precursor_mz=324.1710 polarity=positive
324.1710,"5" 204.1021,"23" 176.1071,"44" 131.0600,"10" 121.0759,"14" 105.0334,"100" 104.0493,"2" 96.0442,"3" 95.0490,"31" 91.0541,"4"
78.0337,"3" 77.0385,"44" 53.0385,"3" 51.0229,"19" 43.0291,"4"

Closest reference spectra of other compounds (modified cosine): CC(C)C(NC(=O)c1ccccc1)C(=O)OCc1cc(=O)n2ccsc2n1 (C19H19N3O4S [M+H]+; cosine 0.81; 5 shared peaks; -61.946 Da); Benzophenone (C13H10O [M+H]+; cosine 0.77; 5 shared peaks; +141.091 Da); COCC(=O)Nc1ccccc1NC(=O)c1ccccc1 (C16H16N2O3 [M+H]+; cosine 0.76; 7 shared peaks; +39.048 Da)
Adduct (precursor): [M+H]+
Calculate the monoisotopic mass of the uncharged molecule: 323.1634
Formula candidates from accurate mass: C12H21N9S (-1.0 ppm), C19H21N3O2 (+1.1 ppm), C11H22F5N3O2 (+1.6 ppm), C9H19F2N9O2 (+2.3 ppm), C11H25N5O4S (+3.1 ppm); 15 CHNOPSFCl formulas within 5 ppm
Neutral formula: C19H21N3O2
For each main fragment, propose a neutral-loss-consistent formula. 204.1021 C12H14NO2+, 176.1071 C11H14NO+, 105.0334 C7H5O+, 77.0385 C6H5+, 51.0229 C4H3+
Key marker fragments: 105.0334 = benzoyl; 91.0541 = benzyl/tropylium; 77.0385 = phenyl
Candidate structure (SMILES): CC(C)C(NC(=O)c1ccccc1)C(=O)NN=Cc1ccccc1
Instrument: Orbitrap ID-X, MSn scans merged into one pseudo-MS2
Collision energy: merged NCE 15/20/40/45/60
